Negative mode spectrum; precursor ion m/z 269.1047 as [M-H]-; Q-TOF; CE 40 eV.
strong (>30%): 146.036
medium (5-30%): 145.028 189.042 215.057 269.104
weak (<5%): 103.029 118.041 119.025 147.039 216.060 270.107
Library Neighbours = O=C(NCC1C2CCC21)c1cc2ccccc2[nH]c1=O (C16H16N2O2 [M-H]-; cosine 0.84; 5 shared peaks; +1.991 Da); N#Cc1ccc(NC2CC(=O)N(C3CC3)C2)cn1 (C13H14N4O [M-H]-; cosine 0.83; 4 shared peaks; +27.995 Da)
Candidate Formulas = C6H16ClFN8O (0.0 ppm), C14H14N4O2 (+1.1 ppm), C10H19FO7 (+1.8 ppm), C14H22OS2 (+2.8 ppm), C9H15ClN8 (+4.3 ppm); 23 CHNOPSFCl formulas within 10 ppm
Formula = C14H14N4O2
Smiles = O=C(NC1CC2CC2C1)c1cc2c(=O)[nH]cnc2cn1
